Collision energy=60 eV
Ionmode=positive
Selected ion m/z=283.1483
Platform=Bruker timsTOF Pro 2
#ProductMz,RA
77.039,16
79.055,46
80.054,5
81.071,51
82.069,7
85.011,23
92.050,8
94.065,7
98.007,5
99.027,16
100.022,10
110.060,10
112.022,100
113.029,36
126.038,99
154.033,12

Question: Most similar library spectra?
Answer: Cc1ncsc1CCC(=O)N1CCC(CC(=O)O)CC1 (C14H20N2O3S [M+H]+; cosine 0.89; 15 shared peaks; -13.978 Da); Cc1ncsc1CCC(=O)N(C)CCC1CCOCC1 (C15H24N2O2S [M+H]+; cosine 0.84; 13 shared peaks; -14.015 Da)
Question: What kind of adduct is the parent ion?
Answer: [M+H]+
Question: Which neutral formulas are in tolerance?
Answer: C9H17F3N6O (-2.0 ppm), C14H22N2O2S (+2.9 ppm), C9H23ClN6S (+6.0 ppm), C15H23O3P (+9.0 ppm); 22 CHNOPSFCl formulas within 10 ppm
Question: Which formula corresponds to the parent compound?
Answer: C14H22N2O2S
Question: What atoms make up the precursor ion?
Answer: C14H23N2O2S+
Question: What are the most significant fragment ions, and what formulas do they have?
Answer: 154.033 C7H8NOS+; 126.038 C6H8NS+; 113.029 C5H7NS+; 112.022 C5H6NS+; 110.060 C6H8NO+; 100.022 C4H6NS+; 81.071 C6H9+; 79.055 C6H7+
Question: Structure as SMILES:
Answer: Cc1ncsc1CCC(=O)N(C)C1CCC(O)CC1
Question: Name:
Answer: N-methyl-3-(4-methyl-1,3-thiazol-5-yl)-N-[(1r,4r)-4-hydroxycyclohexyl]propanamide
